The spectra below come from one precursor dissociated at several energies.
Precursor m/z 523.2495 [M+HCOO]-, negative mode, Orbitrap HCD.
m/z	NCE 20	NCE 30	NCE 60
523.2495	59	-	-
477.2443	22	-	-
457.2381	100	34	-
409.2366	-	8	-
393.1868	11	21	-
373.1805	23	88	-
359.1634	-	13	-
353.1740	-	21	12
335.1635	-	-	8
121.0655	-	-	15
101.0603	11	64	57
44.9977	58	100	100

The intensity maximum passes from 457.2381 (C27H34FO5-) at low energy to 44.9977 (CHO2-) at high energy.
Annotate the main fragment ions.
477.2443 C27H35F2O5-, 457.2381 C27H34FO5-, 121.0655 C8H9O-, 101.0603 C5H9O2-, 44.9977 CHO2-
Which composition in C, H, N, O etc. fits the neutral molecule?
C27H36F2O5
Based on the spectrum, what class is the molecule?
Pregnane steroids
What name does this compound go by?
diflucortolone valerate
Annotation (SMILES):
CCCCC(=O)OCC(=O)C1C(C)CC2C3CC(F)C4=CC(=O)C=CC4(C)C3(F)C(O)CC21C
